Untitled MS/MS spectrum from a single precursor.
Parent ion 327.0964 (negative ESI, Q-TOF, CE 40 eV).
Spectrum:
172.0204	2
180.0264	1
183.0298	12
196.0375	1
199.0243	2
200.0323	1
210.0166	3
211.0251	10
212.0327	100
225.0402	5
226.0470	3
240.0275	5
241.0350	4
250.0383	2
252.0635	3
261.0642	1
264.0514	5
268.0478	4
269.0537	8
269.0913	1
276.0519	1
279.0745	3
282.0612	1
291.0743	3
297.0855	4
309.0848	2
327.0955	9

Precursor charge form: [M-H]-
What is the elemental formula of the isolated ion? C15H14F3N2O3-
Give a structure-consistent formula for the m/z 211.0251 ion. C10H4F3NO-
Which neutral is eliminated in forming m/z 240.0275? C4H9NO
Proposed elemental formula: C15H15F3N2O3
In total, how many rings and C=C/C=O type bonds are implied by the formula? 8
Substructures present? amide; alcohol; benzene ring; pyridine; trifluoromethyl
Suggested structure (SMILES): CC(CO)N(C)C(=O)c1cc2ccc(C(F)(F)F)cc2[nH]c1=O
